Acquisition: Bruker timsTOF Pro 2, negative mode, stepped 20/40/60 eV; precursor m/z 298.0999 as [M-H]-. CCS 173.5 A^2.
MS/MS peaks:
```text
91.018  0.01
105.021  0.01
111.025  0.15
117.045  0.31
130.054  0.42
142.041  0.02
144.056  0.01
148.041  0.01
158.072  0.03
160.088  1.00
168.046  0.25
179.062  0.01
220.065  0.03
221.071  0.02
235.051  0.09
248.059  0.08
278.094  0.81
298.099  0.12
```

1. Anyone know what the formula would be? C16H14FN3O2
2. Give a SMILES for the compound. CN(Cc1nc2ccccc2[nH]1)C(=O)c1ccc(O)cc1F
